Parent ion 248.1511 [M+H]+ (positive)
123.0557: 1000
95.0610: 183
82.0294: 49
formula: C12H17N5O
precursor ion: C12H18N5O+
fragments: 123.0557 C6H7N2O+; 95.0610 C5H7N2+
groups: amide, imidazole, pyrazole
smiles: Cc1c(C(=O)N(C)Cc2nccn2C)cnn1C
instrument: Bruker timsTOF Pro 2
collision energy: 60 eV
ccs: 158.2
